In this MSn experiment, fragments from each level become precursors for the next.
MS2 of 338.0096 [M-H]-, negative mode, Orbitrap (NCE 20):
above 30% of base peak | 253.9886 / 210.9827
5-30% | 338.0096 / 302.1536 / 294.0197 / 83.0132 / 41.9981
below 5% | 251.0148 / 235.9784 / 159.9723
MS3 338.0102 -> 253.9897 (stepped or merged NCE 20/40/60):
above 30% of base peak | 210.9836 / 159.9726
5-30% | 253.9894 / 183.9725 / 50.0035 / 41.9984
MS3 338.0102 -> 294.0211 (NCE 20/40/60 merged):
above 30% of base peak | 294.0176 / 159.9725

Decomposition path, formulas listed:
C14H10Cl2N3O3- -(C4H4O2)-> C10H6Cl2N3O-
C14H10Cl2N3O3- -(CO2)-> C13H10Cl2N3O-
FORMULA	C14H11Cl2N3O3
SMILES	C1(=O)CC(NC(=O)c2cn(-c3ccc(Cl)c(Cl)c3)cn2)CO1
